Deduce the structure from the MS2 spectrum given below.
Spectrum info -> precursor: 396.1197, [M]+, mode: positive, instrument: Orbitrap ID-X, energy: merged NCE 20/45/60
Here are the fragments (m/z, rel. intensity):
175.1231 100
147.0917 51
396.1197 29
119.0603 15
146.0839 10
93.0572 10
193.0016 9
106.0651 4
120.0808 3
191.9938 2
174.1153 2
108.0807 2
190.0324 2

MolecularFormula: C21H22N3OS2+. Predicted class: Organoheterocyclic compounds > Benzothiazoles. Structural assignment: CCn1c(=Cc2cccc[n+]2CC)sc(=C2Sc3ccccc3N2C)c1=O. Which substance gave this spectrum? 2-[[3-Ethyl-4-oxo-5-[3-methylbenzothiazole-2(3H)-ylidene]thiazolidine]-2-ylidenemethyl]-1-ethylpyridinium.
